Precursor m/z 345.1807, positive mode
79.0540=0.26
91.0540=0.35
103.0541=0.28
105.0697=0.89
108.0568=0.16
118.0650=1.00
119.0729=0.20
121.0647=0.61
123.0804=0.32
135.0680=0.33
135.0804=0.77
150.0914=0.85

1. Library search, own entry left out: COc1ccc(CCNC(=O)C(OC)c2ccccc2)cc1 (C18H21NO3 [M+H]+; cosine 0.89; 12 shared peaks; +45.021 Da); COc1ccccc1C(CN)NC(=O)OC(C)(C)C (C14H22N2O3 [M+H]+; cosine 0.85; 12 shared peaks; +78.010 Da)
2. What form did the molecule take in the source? [M+H]+
3. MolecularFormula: C19H24N2O4
4. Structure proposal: COc1cccc(C(O)CNC(=O)NC(C)c2cccc(OC)c2)c1
5. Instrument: Orbitrap ID-X
6. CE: 60% (normalized)
